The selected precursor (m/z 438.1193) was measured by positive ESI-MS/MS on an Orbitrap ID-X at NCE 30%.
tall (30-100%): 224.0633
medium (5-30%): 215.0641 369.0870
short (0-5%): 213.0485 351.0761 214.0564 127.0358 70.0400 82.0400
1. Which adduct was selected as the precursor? [M+H]+
2. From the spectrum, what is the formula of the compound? C22H17F2N5OS
3. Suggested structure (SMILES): c1(F)ccc(C(O)(Cn2cncn2)C(C)c2nc(-c3ccc(C#N)cc3)cs2)c(F)c1
4. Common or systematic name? Ravuconazole
